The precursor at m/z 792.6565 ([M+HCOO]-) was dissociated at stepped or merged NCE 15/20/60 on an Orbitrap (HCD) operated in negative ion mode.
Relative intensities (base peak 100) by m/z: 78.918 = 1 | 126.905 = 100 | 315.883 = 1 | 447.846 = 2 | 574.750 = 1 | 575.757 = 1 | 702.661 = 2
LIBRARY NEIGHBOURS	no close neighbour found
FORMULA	C14H8I4O4
CLASS	Diphenylethers
NAME	Tetrac
SMILES	O=C(O)Cc1cc(I)c(Oc2cc(I)c(O)c(I)c2)c(I)c1
